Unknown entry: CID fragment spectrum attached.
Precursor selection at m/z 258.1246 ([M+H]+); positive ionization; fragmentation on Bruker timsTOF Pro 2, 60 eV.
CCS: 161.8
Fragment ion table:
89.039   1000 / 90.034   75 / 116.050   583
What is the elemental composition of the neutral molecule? C14H15N3O2
Predicted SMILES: CC(C)(C)c1noc(=O)n1Cc1cccc(C#N)c1
